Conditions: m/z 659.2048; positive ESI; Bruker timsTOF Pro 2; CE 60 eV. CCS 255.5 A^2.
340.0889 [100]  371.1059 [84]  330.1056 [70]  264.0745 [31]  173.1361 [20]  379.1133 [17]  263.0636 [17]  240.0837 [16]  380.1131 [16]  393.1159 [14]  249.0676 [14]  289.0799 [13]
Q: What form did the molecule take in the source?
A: [2M+H]+
Q: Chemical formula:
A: C17H13F2N3O2
Q: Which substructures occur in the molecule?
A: carboxylic acid, benzene ring, pyridine, pyrazole
Q: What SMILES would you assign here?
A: O=C(O)c1ccc2nc(C=Cc3cnn(CC(F)F)c3)ccc2c1
